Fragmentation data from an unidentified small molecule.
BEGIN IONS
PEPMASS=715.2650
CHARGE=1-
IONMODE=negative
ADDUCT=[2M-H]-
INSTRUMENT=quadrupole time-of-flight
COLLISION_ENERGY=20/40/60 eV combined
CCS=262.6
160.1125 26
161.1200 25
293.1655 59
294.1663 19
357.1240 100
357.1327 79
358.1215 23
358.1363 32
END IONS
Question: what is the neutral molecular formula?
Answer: C19H22N2O3S
Question: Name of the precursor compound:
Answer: N-methyl-4-[3-(propan-2-yl)-2,3-dihydro-1H-indole-1-carbonyl]benzene-1-sulfonamide
Question: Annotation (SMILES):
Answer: c12ccccc1N(C(=O)c1ccc(S(=O)(=O)NC)cc1)CC2C(C)C
